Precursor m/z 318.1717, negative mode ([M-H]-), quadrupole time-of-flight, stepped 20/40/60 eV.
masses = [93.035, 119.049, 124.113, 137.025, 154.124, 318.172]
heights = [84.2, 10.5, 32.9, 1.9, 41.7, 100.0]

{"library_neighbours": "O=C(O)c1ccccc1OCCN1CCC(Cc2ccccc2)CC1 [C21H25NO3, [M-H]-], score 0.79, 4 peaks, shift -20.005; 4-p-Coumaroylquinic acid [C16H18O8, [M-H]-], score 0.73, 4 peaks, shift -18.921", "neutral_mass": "319.1784", "candidate_formulas": "C18H25NO4 (+1.9 ppm), C16H30FNS2 (-4.4 ppm), C13H25F4NO3 (+6.0 ppm), C19H26FNS (+6.2 ppm), C18H26ClN3 (-8.0 ppm); 20 CHNOPSFCl formulas within 10 ppm", "formula": "C18H25NO4", "precursor_ion": "C18H24NO4-", "smiles": "O=C(O)c1ccccc1OCCN1CCCC2(CCOCC2)C1"}
